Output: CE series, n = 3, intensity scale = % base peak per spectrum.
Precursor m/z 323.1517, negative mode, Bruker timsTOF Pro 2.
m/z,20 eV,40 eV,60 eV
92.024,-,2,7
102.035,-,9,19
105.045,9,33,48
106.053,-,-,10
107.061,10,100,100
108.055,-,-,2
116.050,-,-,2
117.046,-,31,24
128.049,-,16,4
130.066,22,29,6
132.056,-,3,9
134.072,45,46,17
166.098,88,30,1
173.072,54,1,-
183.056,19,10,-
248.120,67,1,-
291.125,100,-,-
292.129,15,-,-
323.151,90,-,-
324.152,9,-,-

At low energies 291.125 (C17H15N4O-) dominates the spectrum; 107.061 (C6H7N2-) does so at high energies.
Adduct: [M-H]-
Fragments: 291.125 C17H15N4O-; 248.120 C16H14N3-; 183.056 C11H7N2O-; 173.072 C10H9N2O-; 166.098 C8H12N3O-; 134.072 C7H8N3-; 130.066 C9H8N-; 128.049 C9H6N-
Formula: C18H20N4O2
Smiles: COC1CC(c2ncc[nH]2)N(C(=O)CCc2ccc(C#N)cc2)C1
